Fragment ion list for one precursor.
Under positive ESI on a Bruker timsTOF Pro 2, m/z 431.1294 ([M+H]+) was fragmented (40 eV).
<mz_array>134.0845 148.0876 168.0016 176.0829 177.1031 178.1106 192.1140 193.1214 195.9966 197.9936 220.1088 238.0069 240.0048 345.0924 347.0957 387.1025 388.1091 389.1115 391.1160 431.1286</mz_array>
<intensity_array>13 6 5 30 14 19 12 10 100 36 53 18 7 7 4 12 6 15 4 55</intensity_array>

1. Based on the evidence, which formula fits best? C21H20ClFN4O3
2. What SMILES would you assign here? Cc1onc(-c2c(F)cccc2Cl)c1C(=O)NCc1ccnc(N2CCOCC2)c1
